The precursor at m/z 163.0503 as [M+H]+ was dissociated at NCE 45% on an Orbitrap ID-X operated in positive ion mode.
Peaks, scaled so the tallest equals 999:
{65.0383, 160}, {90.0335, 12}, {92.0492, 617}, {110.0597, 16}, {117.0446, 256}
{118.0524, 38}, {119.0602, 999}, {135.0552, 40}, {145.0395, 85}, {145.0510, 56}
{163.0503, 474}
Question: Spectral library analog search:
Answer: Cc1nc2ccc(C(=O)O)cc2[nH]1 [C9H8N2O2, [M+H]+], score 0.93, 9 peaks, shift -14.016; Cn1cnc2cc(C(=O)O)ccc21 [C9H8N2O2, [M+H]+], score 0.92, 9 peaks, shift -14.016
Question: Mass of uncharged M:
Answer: 162.0429
Question: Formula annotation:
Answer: C8H6N2O2
Question: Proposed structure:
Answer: O=C(O)c1ccc2nc[nH]c2c1
